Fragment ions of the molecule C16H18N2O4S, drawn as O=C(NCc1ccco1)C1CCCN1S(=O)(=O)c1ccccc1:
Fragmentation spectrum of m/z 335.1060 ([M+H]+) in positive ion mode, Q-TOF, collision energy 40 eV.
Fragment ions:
s (over 30%): m/z 81.034
m (5 to 30%): m/z 77.039; 141.000; 210.059
